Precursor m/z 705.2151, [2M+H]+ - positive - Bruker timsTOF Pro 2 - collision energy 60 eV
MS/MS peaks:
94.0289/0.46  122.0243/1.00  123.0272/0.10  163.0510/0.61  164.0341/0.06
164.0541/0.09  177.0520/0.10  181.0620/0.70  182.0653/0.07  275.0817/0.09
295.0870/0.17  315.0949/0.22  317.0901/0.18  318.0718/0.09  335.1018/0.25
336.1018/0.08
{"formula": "C17H15F3N2O3", "precursor_ion": "C34H31F6N4O6+", "fragments": "317.0901 C17H12F3N2O+, 164.0341 C8H6NO3+, 94.0289 C5H4NO+", "smiles": "O=C(c1cccc(=O)[nH]1)N1CC(O)CC1c1cccc(C(F)(F)F)c1"}
